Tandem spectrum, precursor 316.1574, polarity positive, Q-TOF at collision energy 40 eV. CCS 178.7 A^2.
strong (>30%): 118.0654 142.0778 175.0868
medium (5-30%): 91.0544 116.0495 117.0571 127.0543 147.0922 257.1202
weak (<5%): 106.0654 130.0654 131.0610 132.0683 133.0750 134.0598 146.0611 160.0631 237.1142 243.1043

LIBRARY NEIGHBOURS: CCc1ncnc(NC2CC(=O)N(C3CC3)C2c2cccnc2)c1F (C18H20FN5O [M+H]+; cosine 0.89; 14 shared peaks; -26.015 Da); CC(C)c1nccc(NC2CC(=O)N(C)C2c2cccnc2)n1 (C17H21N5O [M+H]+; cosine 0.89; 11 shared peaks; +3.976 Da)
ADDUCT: [M+H]+
FORMULA: C16H18FN5O
FRAGMENTS: 257.1202 C14H14FN4+, 175.0868 C10H11N2O+, 147.0922 C9H11N2+, 142.0778 C6H9FN3+, 118.0654 C8H8N+
GROUPS: lactam; pyridine; pyrimidine; aryl fluoride
SMILES: CCc1ncnc(NC2CC(=O)N(C)C2c2cccnc2)c1F
